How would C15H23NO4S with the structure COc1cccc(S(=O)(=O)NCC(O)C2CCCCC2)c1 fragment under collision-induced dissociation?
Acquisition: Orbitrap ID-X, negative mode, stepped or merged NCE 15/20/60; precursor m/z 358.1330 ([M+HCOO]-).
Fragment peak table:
strong (>30%): 186.022 [C7H8NO3S-] 312.128 [C15H22NO4S-]
medium (5-30%): 171.011 [C7H7O3S-]
weak (<5%): 63.962 [O2S-] 122.060 123.044 170.999 [C6H5NO3S-]
